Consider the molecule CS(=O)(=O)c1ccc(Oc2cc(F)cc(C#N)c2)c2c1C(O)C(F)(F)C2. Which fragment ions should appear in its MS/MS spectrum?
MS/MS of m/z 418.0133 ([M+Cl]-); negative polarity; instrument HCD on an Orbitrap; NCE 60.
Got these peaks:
<ions>
  <pt mz="282.0361" intensity="9"/>
  <pt mz="163.0199" intensity="18"/>
  <pt mz="136.0200" intensity="100"/>
</ions>
